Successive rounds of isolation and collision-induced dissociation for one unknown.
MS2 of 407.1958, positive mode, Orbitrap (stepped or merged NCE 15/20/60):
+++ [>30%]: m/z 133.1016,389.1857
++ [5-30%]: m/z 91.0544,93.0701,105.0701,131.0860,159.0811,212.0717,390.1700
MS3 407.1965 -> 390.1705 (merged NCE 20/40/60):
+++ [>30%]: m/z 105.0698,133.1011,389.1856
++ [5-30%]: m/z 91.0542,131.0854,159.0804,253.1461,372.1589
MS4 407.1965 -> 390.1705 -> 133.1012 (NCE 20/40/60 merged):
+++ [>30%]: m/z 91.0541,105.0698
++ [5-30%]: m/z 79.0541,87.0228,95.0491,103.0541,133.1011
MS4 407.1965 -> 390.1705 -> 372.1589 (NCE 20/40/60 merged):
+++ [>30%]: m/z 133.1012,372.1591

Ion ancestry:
C24H27N2O4+ -(H3N)-> C24H24NO4+ -(C14H11NO4)-> C10H13+
C24H27N2O4+ -(H3N)-> C24H24NO4+ -(H2O)-> C24H22NO3+
1. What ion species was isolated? [M+H]+
2. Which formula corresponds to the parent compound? C24H26N2O4
3. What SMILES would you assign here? NC(=O)c1cccc(Oc2ccc(NC(=O)C34CC5CC(CC(O)(C5)C3)C4)cc2)c1
